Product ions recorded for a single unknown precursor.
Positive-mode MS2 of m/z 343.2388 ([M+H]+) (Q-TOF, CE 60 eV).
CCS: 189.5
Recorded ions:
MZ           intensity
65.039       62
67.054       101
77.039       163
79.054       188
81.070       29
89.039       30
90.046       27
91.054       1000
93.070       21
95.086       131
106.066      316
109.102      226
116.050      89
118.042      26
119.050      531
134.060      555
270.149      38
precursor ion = C21H31N2O2+
diagnostic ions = 91.054 = benzyl/tropylium, 77.039 = phenyl
formula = C21H30N2O2
smiles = CCC(C)NC(=O)c1cccc(CNC(=O)CC2CC3CCC2C3)c1
